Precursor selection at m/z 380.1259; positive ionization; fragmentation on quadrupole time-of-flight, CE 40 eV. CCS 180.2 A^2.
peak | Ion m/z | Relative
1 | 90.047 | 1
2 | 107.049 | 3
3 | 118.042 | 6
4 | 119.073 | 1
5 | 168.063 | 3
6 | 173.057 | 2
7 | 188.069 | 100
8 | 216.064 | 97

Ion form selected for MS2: [M+H]+
Monoisotopic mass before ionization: 379.1177
Formulas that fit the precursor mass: C15H20F3N3O3S (+2.3 ppm), C12H24F2NO8P (-5.6 ppm), C10H18F5N7OS (-7.2 ppm), C11H23ClFN3O8 (+7.5 ppm); 122 CHNOPSFCl formulas within 10 ppm
Neutral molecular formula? C15H20F3N3O3S
Calculated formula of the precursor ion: C15H21F3N3O3S+
Q: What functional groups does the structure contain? amide; sulfonamide; benzene ring; trifluoromethyl
Suggested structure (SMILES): CN(C)S(=O)(=O)N(Cc1ccc(C(=O)NCC(F)(F)F)cc1)C1CC1
